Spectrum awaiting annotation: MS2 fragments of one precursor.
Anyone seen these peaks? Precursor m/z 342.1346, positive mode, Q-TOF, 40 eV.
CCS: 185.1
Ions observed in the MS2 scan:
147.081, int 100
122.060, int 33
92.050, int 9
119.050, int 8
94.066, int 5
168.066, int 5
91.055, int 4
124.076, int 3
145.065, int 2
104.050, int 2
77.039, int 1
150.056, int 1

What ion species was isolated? [M+H]+
What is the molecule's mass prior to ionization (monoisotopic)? 341.1263
List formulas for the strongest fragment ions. 168.066 C8H10NO3+; 147.081 C10H11O+; 124.076 C7H10NO+; 122.060 C7H8NO+; 119.050 C8H7O+; 94.066 C6H8N+; 92.050 C6H6N+; 91.055 C7H7+
To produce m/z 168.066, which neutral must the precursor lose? C11H10O2
Proposed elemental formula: C19H19NO5
What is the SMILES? O=C(O)COc1cccc(NC(=O)Cc2ccc3c(c2)CCCO3)c1
Which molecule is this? 2-{3-[2-(3,4-dihydro-2H-1-benzopyran-6-yl)acetamido]phenoxy}acetic acid
